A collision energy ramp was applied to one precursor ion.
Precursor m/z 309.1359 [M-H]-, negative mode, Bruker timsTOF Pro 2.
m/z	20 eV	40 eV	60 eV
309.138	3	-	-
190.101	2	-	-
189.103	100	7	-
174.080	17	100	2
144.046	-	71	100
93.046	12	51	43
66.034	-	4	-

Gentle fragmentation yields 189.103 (C11H13N2O-) as the main ion, while stronger fragmentation makes 144.046 (C9H6NO-) the main ion.
Q: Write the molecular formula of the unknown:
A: C17H18N4O2
Q: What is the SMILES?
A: COc1ccc2[nH]cc(CCNC(=O)Nc3cccnc3)c2c1
